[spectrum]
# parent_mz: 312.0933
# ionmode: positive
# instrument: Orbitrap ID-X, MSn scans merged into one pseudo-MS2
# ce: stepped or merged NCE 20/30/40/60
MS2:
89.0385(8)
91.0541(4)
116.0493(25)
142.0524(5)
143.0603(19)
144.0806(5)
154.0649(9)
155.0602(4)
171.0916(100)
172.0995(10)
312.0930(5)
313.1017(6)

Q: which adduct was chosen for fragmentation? [M]+. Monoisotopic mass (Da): 312.0932. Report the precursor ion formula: C17H16N2O2S+. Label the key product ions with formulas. 172.0995 C11H12N2+, 171.0916 C11H11N2+, 154.0649 C11H8N+, 143.0603 C9H7N2+, 142.0524 C9H6N2+. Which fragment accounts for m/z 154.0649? C11H8N+. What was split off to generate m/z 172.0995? C6H4O2S. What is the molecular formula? C17H16N2O2S. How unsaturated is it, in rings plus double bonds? 11. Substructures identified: aniline nitrogen, benzene ring, indole. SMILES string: Nc1cccc2c1c1c(n2S(=O)(=O)c2ccccc2)CCC1.
